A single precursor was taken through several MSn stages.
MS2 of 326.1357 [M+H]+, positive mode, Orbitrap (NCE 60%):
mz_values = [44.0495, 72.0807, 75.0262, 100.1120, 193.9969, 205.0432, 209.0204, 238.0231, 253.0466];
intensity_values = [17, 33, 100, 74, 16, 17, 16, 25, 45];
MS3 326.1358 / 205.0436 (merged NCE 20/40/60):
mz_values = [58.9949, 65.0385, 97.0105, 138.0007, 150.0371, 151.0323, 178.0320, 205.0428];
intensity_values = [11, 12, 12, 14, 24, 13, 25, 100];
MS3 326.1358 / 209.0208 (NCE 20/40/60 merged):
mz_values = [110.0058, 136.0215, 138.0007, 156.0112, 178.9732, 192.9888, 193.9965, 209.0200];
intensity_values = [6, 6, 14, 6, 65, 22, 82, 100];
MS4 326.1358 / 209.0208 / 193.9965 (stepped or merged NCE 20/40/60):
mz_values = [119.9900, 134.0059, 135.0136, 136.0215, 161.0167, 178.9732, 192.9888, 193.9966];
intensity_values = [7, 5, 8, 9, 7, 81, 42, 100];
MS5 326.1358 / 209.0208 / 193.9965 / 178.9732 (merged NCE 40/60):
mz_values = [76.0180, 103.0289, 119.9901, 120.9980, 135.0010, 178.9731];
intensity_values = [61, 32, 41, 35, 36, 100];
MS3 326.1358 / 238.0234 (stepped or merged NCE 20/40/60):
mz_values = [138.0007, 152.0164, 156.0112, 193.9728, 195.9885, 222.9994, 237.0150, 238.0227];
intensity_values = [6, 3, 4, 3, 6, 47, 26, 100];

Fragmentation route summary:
C15H24N3OS2+, minus C5H15NS gives C10H9N2OS+
C15H24N3OS2+, minus C6H15NO gives C9H9N2S2+, minus CH3 gives C8H6N2S2+, minus CH3 gives C7H3N2S2+
C15H24N3OS2+, minus C5H14N gives C10H10N2OS2+
From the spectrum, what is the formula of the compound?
C15H23N3OS2
Annotated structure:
CCN(CC)CCOc1nc(SC)nc2sc(C)c(C)c12
